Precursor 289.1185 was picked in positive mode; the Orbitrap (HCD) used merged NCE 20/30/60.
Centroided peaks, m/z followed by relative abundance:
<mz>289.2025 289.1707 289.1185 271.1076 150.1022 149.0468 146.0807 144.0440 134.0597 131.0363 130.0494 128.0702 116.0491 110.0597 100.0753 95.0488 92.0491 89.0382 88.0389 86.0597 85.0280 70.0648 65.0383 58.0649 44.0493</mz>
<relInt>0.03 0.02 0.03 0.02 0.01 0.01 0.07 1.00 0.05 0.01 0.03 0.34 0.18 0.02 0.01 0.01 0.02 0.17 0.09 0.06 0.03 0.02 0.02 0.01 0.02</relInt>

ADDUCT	[M+H]+
NEUTRAL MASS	288.1110
PRECURSOR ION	C15H17N2O4+
FRAGMENTS	144.0440 C9H6NO+; 128.0702 C6H10NO2+; 116.0491 C8H6N+
FORMULA	C15H16N2O4
RDBE	9
GROUPS	carboxylic acid, amide, benzene ring, indole, morpholine
SMILES	O=C(O)CC1CN(C(=O)c2cc3ccccc3[nH]2)CCO1
